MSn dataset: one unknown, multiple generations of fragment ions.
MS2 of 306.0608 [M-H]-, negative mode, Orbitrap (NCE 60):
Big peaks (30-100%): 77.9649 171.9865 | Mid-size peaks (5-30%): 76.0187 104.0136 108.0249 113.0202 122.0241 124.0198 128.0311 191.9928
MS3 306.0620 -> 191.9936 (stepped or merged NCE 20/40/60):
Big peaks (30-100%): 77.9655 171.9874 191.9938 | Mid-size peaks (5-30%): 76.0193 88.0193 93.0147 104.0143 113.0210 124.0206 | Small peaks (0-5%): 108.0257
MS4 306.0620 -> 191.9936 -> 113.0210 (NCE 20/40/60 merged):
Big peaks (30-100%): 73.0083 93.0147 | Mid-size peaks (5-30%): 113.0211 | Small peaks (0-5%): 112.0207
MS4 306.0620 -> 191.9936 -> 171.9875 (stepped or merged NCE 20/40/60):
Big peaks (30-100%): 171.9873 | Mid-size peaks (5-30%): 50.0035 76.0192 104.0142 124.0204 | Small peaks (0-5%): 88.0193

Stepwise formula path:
C12H14F2NO4S- -(C6H10O2)-> C6H4F2NO2S- -(HNO2S)-> C6H3F2-
C12H14F2NO4S- -(C6H10O2)-> C6H4F2NO2S- -(FH)-> C6H3FNO2S-
What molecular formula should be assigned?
C12H15F2NO4S
Annotated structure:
OC(=O)C(C)(CC)CNS(=O)(=O)c1ccc(F)cc1F
